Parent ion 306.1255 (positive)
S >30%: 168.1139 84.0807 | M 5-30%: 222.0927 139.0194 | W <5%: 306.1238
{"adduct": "[M+H]+", "candidate_formulas": "C12H17F2N3O4 (-1.6 ppm), C15H16FN3O3 (+2.1 ppm), C10H20ClN7S (-2.4 ppm), C10H22F3N3S2 (-8.2 ppm); 41 CHNOPSFCl formulas within 10 ppm", "formula": "C15H16FN3O3", "fragments": "222.0927 C12H13FNO2+; 139.0194 C7H4FO2+; 84.0807 C5H10N+", "smiles": "Cc1noc(C2CCCCN2C(=O)c2cc(F)ccc2O)n1", "name": "4-fluoro-2-[2-(3-methyl-1,2,4-oxadiazol-5-yl)piperidine-1-carbonyl]phenol", "instrument": "Bruker timsTOF Pro 2", "collision_energy": "20 eV", "ccs": "166.8"}
